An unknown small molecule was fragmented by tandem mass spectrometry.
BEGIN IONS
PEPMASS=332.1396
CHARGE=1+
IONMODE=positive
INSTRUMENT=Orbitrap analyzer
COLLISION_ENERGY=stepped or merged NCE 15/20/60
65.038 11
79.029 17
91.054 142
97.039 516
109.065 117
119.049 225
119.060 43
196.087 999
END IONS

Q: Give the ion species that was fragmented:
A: [M+H]+
Q: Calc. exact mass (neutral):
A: 331.1321
Q: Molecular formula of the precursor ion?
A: C20H18N3O2+
Q: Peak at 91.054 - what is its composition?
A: C7H7+
Q: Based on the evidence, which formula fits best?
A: C20H17N3O2
Q: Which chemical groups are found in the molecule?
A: amide; benzene ring; pyrimidine
Q: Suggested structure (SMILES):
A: Cc1cccc(C(=O)N(C(=O)c2cccc(C)c2)c2ncccn2)c1
